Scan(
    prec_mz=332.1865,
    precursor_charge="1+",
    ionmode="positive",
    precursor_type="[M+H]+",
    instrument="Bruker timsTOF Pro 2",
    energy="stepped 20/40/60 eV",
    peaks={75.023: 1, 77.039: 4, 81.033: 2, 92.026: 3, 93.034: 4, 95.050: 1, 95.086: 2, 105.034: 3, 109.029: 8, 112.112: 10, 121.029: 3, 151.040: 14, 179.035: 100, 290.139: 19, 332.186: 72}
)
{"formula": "C19H25NO4", "smiles": "C=CCC1N(C(=O)c2cccc(OCC(=O)O)c2)CCCC1(C)C"}
